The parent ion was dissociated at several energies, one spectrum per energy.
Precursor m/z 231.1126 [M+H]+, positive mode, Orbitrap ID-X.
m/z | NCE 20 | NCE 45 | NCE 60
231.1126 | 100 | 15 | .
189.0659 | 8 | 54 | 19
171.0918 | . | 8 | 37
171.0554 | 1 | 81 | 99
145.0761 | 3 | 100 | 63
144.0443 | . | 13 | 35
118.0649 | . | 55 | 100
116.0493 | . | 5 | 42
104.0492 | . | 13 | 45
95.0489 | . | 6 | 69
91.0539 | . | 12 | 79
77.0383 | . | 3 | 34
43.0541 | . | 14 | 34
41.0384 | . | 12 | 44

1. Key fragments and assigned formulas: 189.0659 C10H9N2O2+; 171.0918 C11H11N2+; 171.0554 C10H7N2O+; 145.0761 C9H9N2+; 77.0383 C6H5+; 43.0541 C3H7+; 41.0384 C3H5+
2. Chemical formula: C13H14N2O2
3. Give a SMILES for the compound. n1(-c2ccccc2)cc(C(=O)O)c(C(C)C)n1
